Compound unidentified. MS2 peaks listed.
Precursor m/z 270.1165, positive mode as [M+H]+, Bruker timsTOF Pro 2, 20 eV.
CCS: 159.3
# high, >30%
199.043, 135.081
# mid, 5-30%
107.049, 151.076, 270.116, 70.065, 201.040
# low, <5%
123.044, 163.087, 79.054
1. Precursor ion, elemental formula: C13H20NO3S+
2. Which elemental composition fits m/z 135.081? C9H11O+
3. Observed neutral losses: C4H9N (pyrrolidine) to 199.043
4. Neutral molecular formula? C13H19NO3S
5. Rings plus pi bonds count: 5
6. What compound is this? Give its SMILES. CCOc1cc(C)ccc1S(=O)(=O)N1CCCC1
